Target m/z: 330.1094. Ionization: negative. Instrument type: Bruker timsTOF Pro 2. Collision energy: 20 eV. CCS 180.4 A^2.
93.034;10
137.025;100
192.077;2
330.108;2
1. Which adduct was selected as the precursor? [M-H]-
2. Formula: C16H17N3O5
3. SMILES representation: Cc1n[nH]c(=O)c(C(=O)NCCOc2ccc(C(=O)O)cc2)c1C
